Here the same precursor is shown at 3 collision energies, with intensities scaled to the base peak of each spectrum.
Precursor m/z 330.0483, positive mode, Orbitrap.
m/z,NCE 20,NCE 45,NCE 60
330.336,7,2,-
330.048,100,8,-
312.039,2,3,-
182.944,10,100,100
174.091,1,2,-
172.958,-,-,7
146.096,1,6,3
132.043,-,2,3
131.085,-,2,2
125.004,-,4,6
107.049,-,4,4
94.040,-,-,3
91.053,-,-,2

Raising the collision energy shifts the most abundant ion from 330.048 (C17H17BrNO+) to 182.944 (C7H4BrO+).
{"adduct": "[M+H]+", "fragments": "182.944 C7H4BrO+", "formula": "C17H16BrNO", "smiles": "O=C(Nc1cccc2c1CCCC2)c1ccc(Br)cc1", "name": "4-bromo-N-(5,6,7,8-tetrahydronaphthalen-1-yl)benzamide"}
